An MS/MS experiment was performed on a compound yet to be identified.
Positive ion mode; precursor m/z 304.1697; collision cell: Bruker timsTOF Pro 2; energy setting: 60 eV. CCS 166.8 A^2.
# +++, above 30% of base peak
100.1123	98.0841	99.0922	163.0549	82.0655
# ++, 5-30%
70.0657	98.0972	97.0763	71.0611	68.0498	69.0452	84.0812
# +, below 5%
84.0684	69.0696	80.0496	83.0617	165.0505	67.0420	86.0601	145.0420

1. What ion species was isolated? [M+H]+
2. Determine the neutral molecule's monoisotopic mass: 303.1617
3. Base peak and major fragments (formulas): 100.1123 C6H14N+; 99.0922 C5H11N2+; 98.0972 C6H12N+; 98.0841 C5H10N2+; 97.0763 C5H9N2+; 82.0655 C5H8N+; 71.0611 C3H7N2+; 70.0657 C4H8N+
4. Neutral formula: C13H25N3O3S
5. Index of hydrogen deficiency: 3
6. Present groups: amide; sulfonamide; piperidine
7. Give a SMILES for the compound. C1CN(S(=O)(=O)N2CCC(C)CC2)CCCN1C(C)=O
